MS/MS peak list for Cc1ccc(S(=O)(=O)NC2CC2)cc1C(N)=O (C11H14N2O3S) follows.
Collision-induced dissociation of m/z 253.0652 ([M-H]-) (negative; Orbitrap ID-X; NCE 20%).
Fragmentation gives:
41.9979 : 41 | 63.9616 : 19 | 64.9695 : 15 | 198.0216 : 97 | 210.0581 : 26 | 253.0635 : 100.
